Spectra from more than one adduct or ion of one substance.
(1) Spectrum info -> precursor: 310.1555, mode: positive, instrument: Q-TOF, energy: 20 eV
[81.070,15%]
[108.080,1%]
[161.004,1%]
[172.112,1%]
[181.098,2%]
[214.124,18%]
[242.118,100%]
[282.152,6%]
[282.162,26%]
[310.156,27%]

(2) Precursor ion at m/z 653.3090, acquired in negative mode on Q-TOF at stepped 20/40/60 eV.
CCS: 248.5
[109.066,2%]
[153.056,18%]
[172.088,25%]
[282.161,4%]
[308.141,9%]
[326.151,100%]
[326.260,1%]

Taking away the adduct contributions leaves 327.1588 from 310.1555 as [M+H-H2O]+; 327.1581 from 653.3090 as [2M-H]-.
1. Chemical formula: C18H21N3O3
2. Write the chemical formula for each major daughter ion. from the [2M-H]- precursor, 326.151 C18H20N3O3-; 308.141 C18H18N3O2-; 282.161 C17H20N3O-; 172.088 C10H10N3-; 153.056 C8H9O3-
3. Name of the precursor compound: 1-[({3-[(1H-pyrazol-1-yl)methyl]phenyl}carbamoyl)methyl]cyclopentane-1-carboxylic acid
4. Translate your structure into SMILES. O=C(CC1(C(=O)O)CCCC1)Nc1cccc(Cn2cccn2)c1
